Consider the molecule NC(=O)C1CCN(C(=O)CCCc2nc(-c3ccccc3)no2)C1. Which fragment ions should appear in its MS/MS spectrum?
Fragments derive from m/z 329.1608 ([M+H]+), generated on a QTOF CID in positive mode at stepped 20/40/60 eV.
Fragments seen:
70.0659 2 C4H8N+
77.0394 8 C6H5+
86.0608 9 C4H8NO+
96.0451 2 C5H6NO+
98.0608 30 C5H8NO+
115.0873 38 C5H11N2O+
119.0612 44 C7H7N2+
124.0401 5 C6H6NO2+
130.0660 3 C9H8N+
132.0690 6 C8H8N2+
133.0762 7 C8H9N2+
141.0662 3 C6H9N2O2+
145.0404 7 C8H5N2O+
161.0714 9 C9H9N2O+
173.0719 28 C10H9N2O+
183.1134 55 C9H15N2O2+
187.0873 26 C11H11N2O+
211.1084 50
215.0822 100 C12H11N2O2+
329.1614 72 C17H21N4O3+
Ion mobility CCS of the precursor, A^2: 176.4
